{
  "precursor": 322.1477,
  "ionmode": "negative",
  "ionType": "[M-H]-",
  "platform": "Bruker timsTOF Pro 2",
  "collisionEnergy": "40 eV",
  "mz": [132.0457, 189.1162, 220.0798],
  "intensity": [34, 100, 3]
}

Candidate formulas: C17H25NO3S (-1.7 ppm), C14H23F2NO5 (+1.7 ppm), C10H22FN7O2S (+3.1 ppm); 29 CHNOPSFCl formulas within 10 ppm
Give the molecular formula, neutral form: C17H25NO3S
Assign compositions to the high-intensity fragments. 220.0798 C12H14NOS-, 189.1162 C12H15NO-, 132.0457 C8H6NO-
Structure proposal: C1CC(S(=O)Cc2cccc(NC(=O)C(C)(C)C)c2)CCO1
